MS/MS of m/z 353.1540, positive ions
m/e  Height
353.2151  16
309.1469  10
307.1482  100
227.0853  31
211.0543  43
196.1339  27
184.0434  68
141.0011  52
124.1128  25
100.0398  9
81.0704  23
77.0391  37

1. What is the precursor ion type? [M+H]+
2. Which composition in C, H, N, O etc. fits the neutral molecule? C17H24N2O4S
3. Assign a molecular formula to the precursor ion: C17H25N2O4S+
4. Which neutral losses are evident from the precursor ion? CH2O2 (formic acid (or H2O + CO)) to 307.1482
5. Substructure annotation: carboxylic acid, tertiary amine, sulfonamide, benzene ring, pyrrolidine
6. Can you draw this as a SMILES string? O=C(O)C1CC2CCCCC2N1CCNS(=O)(=O)c1ccccc1
7. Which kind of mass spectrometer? Bruker timsTOF Pro 2
8. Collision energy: 40 eV
9. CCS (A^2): 179.0
